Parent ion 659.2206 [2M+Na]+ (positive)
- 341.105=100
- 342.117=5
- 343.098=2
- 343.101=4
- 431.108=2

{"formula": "C15H18N4O2S", "instrument": "Bruker timsTOF Pro 2", "collision_energy": "20 eV", "ccs": "240.0"}
